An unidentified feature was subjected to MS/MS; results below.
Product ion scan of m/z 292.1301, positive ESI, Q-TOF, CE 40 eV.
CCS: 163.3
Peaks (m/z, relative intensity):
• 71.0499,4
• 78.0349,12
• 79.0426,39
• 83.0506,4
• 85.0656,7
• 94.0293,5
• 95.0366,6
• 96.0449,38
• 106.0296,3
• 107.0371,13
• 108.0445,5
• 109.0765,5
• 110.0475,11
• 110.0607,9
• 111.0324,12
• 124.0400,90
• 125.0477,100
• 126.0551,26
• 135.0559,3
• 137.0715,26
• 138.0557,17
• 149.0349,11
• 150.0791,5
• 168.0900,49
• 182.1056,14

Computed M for [M+H]+: 292.1301 - 1.0073 = 291.1228
25 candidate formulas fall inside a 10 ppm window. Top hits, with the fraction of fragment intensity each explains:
C14H17N3O4 +3.2 ppm, 97%
C8H18N7O3P +6.7 ppm, 97%
C9H15F2N7O2 -9.3 ppm, 97%
Result: C14H17N3O4 (+3.2 ppm, RDBE 8). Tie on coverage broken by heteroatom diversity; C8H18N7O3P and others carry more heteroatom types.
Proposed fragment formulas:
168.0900 C8H12N2O2+, loss of C6H6NO2
138.0557 C7H8NO2+, loss of C7H10N2O2
137.0715 C7H9N2O+, loss of C7H9NO3
126.0551 C6H8NO2+, loss of C8H10N2O2
125.0477 C6H7NO2+, loss of C8H11N2O2
124.0400 C6H6NO2+, loss of C8H12N2O2
107.0371 C6H5NO+, loss of C8H13N2O3
96.0449 C5H6NO+, loss of C9H12N2O3
79.0426 C5H5N+, loss of C9H13N2O4
Cleavage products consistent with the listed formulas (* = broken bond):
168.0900 *Cc1nnc(C2CCCOC2)o1
138.0557 *COc1cccnc1OC
126.0551 *Oc1cccnc1OC
125.0477 *Oc1cccnc1OC
Record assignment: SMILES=C1(c2nnc(COc3cccnc3OC)o2)CCCOC1; formula=C14H17N3O4
The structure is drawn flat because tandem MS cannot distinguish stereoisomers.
